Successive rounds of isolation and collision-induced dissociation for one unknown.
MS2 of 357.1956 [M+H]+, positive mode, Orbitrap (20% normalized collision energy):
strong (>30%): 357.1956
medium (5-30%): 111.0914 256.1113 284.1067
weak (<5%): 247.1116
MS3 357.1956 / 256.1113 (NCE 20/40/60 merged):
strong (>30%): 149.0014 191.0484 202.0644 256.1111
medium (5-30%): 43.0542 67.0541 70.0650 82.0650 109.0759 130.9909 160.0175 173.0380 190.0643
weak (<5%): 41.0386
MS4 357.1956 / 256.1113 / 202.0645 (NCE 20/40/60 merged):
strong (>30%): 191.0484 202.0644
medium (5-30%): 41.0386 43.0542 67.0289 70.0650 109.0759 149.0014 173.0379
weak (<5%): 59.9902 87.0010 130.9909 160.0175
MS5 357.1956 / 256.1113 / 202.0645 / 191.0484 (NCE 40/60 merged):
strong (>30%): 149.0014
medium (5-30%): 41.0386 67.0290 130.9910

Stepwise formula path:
C16H29N4O3S+, minus C5H11NO gives C11H18N3O2S+, minus C4H6 gives C7H12N3O2S+
{"formula": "C16H28N4O3S", "class": "Piperidines / Piperidinecarboxylic acids and derivatives", "smiles": "C1CN(S(=O)(=O)c2cn(C(C)C)cn2)CCC1C(=O)NC(C)CC", "name": "N-(BUTAN-2-YL)-1-{[1-(PROPAN-2-YL)-1H-IMIDAZOL-4-YL]SULFONYL}PIPERIDINE-4-CARBOXAMIDE"}
